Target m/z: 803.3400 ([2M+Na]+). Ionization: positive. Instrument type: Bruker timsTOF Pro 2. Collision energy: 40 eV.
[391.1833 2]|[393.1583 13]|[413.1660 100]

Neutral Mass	390.1755
Formula	C21H24F2N2O3
